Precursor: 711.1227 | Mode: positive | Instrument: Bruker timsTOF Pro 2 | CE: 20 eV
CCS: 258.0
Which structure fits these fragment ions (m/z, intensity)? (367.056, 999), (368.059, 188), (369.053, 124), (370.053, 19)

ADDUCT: [2M+Na]+
FORMULA: C14H17FN2O3S2
FRAGMENTS: 367.056 C14H17FN2NaO3S2+
